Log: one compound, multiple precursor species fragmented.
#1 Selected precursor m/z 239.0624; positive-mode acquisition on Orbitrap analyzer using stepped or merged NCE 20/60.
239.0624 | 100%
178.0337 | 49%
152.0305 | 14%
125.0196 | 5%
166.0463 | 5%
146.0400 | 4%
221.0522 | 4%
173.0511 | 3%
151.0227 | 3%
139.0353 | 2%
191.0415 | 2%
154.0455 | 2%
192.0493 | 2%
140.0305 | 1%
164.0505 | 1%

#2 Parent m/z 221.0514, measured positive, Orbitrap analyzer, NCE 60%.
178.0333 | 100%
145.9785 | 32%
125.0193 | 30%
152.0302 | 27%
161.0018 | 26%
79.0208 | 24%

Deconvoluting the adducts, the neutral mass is 238.0551 from 239.0624 as [M+H]+, 238.0547 from 221.0514 as [M+H-H2O]+.
Which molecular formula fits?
C11H8F2N2O2
Major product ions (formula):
from the [M+H-H2O]+ precursor, 178.0333 C9H4F2N2+
SMILES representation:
Cc1cc(C(=O)O)nn1-c1ccc(F)cc1F
